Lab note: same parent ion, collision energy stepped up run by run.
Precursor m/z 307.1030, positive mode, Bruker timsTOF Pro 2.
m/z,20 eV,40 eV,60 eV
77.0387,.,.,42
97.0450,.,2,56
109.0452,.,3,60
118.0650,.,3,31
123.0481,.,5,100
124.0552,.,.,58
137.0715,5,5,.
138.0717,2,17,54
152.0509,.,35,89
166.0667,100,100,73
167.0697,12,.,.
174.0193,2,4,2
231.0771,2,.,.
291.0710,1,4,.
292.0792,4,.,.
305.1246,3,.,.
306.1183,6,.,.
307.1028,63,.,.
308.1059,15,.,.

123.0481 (C7H6FN+) becomes the base peak at high energy, while 166.0667 (C9H9FNO+) holds that role at low energy.
adduct	[M+H]+
formula	C14H15FN4OS
smiles	CN(C)c1ccc(C(=O)Nc2nnc(C3CC3)s2)cc1F
